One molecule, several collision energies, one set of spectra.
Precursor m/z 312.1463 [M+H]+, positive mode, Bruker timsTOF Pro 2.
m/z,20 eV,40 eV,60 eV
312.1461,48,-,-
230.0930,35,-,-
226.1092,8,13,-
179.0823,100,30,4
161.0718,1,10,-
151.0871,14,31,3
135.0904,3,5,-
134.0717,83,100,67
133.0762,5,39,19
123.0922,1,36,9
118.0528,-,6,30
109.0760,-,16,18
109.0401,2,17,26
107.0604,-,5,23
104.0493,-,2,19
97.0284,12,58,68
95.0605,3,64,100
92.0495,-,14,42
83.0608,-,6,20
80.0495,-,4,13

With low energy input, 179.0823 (C9H11N2O2+) is the prominent product ion; with high energy input, 95.0605 (C5H7N2+) is.
Formula	C16H17N5O2
Smiles	Cn1cc(C2OCCC2C(=O)Nc2n[nH]c3ccccc23)cn1
